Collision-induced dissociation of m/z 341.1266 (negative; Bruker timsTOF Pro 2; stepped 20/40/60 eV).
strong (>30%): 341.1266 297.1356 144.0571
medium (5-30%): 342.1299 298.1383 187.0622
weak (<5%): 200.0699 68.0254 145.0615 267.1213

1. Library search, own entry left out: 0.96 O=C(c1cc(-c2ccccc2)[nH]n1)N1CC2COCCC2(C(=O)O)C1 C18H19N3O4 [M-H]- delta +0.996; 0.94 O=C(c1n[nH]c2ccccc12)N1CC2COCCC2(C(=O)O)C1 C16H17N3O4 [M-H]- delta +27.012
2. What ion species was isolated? [M-H]-
3. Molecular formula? C17H18N4O4
4. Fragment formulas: 297.1356 C16H17N4O2-, 187.0622 C9H7N4O-, 144.0571 C8H6N3-
5. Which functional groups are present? carboxylic acid, amide, benzene ring, pyrrolidine
6. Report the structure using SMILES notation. O=C(c1ccc(-n2cnnc2)cc1)N1CC2COCCC2(C(=O)O)C1
7. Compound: (3aS,7aS)-2-[4-(4H-1,2,4-triazol-4-yl)benzoyl]-octahydropyrano[3,4-c]pyrrole-7a-carboxylic acid
